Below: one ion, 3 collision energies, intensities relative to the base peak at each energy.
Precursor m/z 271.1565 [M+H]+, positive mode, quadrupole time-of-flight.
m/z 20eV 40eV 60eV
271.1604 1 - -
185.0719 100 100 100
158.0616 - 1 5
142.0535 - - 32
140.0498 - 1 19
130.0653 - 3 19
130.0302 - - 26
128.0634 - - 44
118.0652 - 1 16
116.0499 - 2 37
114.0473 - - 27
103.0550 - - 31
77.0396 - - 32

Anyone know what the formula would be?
C15H18N4O
Proposed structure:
Cn1ncc(C(=O)N2CCNCC2)c1-c1ccccc1
